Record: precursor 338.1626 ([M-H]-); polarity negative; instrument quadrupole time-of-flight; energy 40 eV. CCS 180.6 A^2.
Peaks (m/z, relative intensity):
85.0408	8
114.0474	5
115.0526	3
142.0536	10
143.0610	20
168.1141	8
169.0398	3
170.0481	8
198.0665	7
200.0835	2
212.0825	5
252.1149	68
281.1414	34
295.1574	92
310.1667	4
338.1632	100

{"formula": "C18H21N5O2", "groups": "amide; urea; benzene ring; piperidine; pyrazole", "smiles": "O=C(c1c[nH]nc1-c1ccccc1)N1CCCC(N2CCNC2=O)C1"}
